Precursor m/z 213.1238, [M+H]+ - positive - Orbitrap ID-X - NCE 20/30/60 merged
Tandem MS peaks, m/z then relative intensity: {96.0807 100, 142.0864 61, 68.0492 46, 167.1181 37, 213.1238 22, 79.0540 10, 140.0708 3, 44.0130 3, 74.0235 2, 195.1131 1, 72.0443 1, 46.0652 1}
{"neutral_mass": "212.1161", "precursor_ion": "C10H17N2O3+", "fragments": "167.1181 C9H15N2O+; 142.0864 C7H12NO2+; 140.0708 C7H10NO2+; 96.0807 C6H10N+; 79.0540 C6H7+; 68.0492 C4H6N+", "neutral_losses": "CH2O2 (formic acid (or H2O + CO)) to 167.1181", "formula": "C10H16N2O3", "rdbe": "4", "groups": "carboxylic acid; urea; piperidine; pyrrolidine", "smiles": "CCNC(=O)N1C2CCC(C2)C1C(=O)O"}
